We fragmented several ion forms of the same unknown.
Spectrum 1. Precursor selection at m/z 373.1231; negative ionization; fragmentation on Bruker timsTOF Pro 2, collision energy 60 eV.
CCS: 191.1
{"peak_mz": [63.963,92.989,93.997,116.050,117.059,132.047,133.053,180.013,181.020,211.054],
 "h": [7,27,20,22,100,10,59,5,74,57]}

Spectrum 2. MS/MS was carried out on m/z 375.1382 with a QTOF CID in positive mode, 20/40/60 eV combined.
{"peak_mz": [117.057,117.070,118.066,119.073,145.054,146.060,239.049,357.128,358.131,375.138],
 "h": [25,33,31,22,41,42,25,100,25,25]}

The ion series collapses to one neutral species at 374.1304 from 373.1231 as [M-H]-; 374.1309 from 375.1382 as [M+H]+.
FORMULA	C19H22N2O4S
FRAGMENTS	from the [M+H]+ precursor, 357.128 C19H21N2O3S+; 146.060 C9H8NO+; 145.054 C9H7NO+; 118.066 C8H8N+; 117.070 C9H9+
SMILES	CNS(=O)(=O)c1ccc2c(c1)CCN2C(=O)CC(O)Cc1ccccc1
NAME	1-(3-hydroxy-4-phenylbutanoyl)-N-methyl-2,3-dihydro-1H-indole-5-sulfonamide
